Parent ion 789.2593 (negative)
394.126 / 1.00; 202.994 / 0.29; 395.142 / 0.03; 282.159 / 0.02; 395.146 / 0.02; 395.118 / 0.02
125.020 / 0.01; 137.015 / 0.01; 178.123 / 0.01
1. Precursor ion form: [2M-H]-
2. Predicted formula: C18H25N3O3S2
3. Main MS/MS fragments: 394.126 C18H24N3O3S2-; 202.994 C6H7N2O2S2-
4. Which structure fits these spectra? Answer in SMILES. CS(=O)(=O)Nc1nc2c(s1)CN(C(=O)C13CC4CC(CC(C4)C1)C3)CC2
5. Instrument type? Bruker timsTOF Pro 2
6. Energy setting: stepped 20/40/60 eV
7. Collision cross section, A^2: 277.6
